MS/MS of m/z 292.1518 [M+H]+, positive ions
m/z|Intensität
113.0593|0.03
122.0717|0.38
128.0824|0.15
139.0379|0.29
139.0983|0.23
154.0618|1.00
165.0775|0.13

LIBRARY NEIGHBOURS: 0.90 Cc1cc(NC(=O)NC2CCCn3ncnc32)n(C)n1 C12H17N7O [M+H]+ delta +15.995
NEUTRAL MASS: 291.1444
FORMULA: C12H17N7O2
PRECURSOR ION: C12H18N7O2+
FRAGMENTS: 165.0775 C7H9N4O+; 154.0618 C6H8N3O2+; 139.0983 C6H11N4+; 128.0824 C5H10N3O+; 122.0717 C6H8N3+
SMILES: COc1cc(NC(=O)NC2CCCn3ncnc32)n(C)n1
NAME: 3-(3-methoxy-1-methyl-1H-pyrazol-5-yl)-1-{5H,6H,7H,8H-[1,2,4]triazolo[1,5-a]pyridin-8-yl}urea
INSTRUMENT: Bruker timsTOF Pro 2
COLLISION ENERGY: stepped 20/40/60 eV
CCS: 166.8
